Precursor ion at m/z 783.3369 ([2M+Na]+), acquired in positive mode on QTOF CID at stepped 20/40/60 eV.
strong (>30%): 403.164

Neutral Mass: 380.1736
Formula: C22H24N2O4
Fragments: 403.164 C22H24N2NaO4+
